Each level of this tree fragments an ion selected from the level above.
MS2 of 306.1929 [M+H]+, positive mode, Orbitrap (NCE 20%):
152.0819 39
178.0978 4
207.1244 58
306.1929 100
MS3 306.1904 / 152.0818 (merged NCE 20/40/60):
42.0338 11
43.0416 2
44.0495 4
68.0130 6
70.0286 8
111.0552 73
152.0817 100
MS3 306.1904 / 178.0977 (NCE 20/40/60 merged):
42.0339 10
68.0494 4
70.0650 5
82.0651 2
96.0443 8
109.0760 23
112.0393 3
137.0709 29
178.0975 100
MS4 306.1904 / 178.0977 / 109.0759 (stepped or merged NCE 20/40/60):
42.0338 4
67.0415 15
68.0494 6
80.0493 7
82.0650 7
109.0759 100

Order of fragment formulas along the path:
C15H24N5O2+, minus C8H14N2O gives C7H10N3O+
C15H24N5O2+, minus C6H12N2O gives C9H12N3O+, minus C3H3NO gives C6H9N2+
- Molecular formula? C15H23N5O2
- Output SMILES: COc1cc(N2CCN(CC(=O)N3CCCC3)CC2)ncn1
